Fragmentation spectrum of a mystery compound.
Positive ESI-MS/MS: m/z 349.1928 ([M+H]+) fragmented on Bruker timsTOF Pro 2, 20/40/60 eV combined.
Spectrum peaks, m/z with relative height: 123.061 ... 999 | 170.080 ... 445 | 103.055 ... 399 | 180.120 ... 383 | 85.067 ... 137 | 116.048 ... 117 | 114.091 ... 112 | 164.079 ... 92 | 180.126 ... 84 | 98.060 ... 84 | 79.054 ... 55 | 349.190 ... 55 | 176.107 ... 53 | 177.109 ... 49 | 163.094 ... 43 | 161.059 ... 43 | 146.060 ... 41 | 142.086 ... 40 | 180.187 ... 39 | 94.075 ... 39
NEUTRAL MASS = 348.1849
FORMULA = C19H25FN2O3
GROUPS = amide; lactam; alcohol; benzene ring; aryl fluoride
SMILES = O=C1C(O)CCCCN1CC(=O)N(CCc1cccc(F)c1)C1CC1
